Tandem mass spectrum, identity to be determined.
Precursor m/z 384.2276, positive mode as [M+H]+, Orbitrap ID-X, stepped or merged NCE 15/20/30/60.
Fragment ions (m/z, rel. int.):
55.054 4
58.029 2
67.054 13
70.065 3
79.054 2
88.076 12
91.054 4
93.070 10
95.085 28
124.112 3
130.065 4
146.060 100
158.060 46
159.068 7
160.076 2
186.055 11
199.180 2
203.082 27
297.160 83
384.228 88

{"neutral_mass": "383.2209", "neutral_losses": "C4H9NO (morpholine) to 297.160", "formula": "C22H29N3O3", "groups": "amide; tertiary amine; benzene ring; pyridine; morpholine", "smiles": "O=C(Cn1ccc(=O)c2ccccc21)NCC1(N2CCOCC2)CCCCC1"}
